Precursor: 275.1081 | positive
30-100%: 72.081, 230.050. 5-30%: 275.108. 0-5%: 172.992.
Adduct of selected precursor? [M+H]+. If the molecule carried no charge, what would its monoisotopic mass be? 274.1004. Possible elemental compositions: C13H20Cl2N2 (+1.7 ppm), C11H18F4OS (-2.3 ppm), C10H21Cl2FN2O (-2.5 ppm), C6H13F3N6O3 (+2.6 ppm); 16 CHNOPSFCl formulas within 5 ppm. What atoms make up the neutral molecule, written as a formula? C13H20Cl2N2. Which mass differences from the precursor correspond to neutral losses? C2H7N (dimethylamine or ethylamine) to 230.050. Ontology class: Benzene and substituted derivatives / Phenethylamines. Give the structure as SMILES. CN(C)CCN(C)CCc1ccc(Cl)c(Cl)c1. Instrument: Orbitrap ID-X. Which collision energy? NCE 20.
